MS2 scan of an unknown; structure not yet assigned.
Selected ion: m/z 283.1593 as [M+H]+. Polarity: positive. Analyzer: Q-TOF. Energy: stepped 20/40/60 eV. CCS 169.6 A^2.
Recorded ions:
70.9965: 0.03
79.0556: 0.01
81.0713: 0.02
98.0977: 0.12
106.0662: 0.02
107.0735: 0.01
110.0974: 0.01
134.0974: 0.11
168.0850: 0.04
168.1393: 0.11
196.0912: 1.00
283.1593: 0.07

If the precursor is [M+H]+, then M = 283.1593 - 1.0073 = 282.1520 Da.
Mass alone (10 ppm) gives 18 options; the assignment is C13H22N4OS, error +2.1 ppm, RDBE 5.
Here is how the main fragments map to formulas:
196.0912 C9H14N3S+, loss of C4H9NO
168.1393 C10H18NO+, loss of C3H5N3S
134.0974 C9H12N+, loss of C4H11N3OS
98.0977 C6H12N+, loss of C7H11N3OS
Substructures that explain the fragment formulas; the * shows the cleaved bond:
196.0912 *C1(NCc2csnn2)CCCCC1
168.1393 *C1(C(=O)NCCC)CCCCC1
98.0977 *NC1(*)CCCCC1
The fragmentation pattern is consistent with CCCNC(=O)C1(NCc2csnn2)CCCCC1, formula C13H22N4OS.
